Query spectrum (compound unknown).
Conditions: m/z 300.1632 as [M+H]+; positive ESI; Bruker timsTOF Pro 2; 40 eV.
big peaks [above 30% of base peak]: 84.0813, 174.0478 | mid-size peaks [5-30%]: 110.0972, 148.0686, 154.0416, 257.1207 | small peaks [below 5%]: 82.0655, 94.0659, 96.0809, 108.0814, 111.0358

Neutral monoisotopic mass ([M+H]+): 300.1632 - 1.0073 = 299.1559 Da
Accurate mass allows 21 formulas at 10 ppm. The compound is C13H19F2N5O (+0.5 ppm, 6 rings plus double bonds).
Diagnostic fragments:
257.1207 C11H15F2N4O+, loss of C2H5N
174.0478 C6H6F2N3O+, loss of C7H14N2
154.0416 C6H5FN3O+, loss of C7H15FN2
110.0972 C7H12N+, loss of C6H8F2N4O
84.0813 C5H10N+, loss of C8H10F2N4O
Assign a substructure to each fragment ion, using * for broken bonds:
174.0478 *C(=O)Nc1cnn(CC(F)F)c1
110.0972 *CC1=CCN(C)CC1
84.0813 *C1=CCN(*)CC1
Final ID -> CN1CC=C(CNC(=O)Nc2cnn(CC(F)F)c2)CC1 | C13H19F2N5O
